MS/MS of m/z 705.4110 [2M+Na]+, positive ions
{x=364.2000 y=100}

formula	C20H27N3O2
instrument	Bruker timsTOF Pro 2
collision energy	20/40/60 eV combined
ccs	247.7
